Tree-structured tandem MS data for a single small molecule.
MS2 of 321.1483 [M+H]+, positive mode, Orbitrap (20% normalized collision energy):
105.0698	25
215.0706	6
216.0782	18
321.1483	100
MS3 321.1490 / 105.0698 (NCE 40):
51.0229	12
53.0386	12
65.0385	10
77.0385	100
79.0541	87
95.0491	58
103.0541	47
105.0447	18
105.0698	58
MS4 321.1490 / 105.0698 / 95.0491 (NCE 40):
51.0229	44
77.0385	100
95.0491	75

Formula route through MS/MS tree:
C21H21O3+, minus C13H12O3 gives C8H9+
Formula:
C21H20O3
Elucidated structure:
Cc1cccc(COc2cc(C)cc3oc(=O)c4c(c23)CCC4)c1
